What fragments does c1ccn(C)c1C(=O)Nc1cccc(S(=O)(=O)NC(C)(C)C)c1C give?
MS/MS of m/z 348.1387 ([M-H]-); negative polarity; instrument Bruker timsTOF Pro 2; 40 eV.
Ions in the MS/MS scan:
up to 5%: m/z 211.018 / 104.051 / 80.051 / 136.044 / 146.049
5 to 30%: m/z 267.082 / 348.141 / 194.085 / 330.130 / 131.038 / 224.076
over 30%: m/z 212.096
